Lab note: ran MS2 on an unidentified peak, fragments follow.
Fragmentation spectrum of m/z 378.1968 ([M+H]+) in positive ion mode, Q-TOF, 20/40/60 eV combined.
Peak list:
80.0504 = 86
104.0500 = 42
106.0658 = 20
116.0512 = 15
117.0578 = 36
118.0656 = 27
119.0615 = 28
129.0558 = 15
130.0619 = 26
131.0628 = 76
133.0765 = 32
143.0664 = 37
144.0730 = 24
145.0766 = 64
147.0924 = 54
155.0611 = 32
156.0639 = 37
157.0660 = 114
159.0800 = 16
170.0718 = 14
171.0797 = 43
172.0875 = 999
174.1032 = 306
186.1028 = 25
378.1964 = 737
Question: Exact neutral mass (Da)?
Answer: 377.1885
Question: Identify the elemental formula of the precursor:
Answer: C18H28N5O2S+
Question: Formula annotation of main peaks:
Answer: 174.1032 C10H12N3+, 172.0875 C10H10N3+, 80.0504 C5H6N+
Question: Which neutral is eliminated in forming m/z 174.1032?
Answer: C8H16N2O2S
Question: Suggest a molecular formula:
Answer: C18H27N5O2S
Question: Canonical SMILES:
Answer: S(C)(=O)(=O)N(CC)C1CCN(Cc2cn(C)nc2-c2ccncc2)CC1
